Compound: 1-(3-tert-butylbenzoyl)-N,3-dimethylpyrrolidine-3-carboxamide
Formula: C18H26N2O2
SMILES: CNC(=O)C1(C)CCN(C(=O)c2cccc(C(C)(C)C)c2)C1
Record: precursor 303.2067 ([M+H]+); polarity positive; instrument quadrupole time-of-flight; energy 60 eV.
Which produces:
77.0385 21
91.0543 91
105.0701 100
115.0547 16
117.0702 16
118.0778 17
133.1016 29
161.0968 23
